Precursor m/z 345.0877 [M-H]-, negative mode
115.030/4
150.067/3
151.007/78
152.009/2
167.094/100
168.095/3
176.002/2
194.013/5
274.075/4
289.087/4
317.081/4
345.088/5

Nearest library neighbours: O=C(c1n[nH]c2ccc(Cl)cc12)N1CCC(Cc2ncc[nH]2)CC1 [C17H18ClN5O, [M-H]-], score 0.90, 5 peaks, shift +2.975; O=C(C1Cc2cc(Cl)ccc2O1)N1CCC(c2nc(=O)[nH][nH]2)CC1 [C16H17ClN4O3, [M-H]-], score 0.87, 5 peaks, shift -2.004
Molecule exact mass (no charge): 346.0945
Formulas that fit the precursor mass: C16H18F3O3P (+1.2 ppm), C15H15ClN6O2 (+1.4 ppm), C13H28ClO2PS2 (-2.1 ppm), C15H17F3N2O2S (-3.8 ppm), C9H20Cl2N6O4 (+7.7 ppm); 101 CHNOPSFCl formulas within 10 ppm
Neutral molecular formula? C15H15ClN6O2
2D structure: O=C(c1n[nH]c2ccc(Cl)cc12)N1CCCC(c2nc(=O)[nH][nH]2)C1
Instrument: Bruker timsTOF Pro 2
Collision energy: 40 eV
Collision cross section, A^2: 179.3
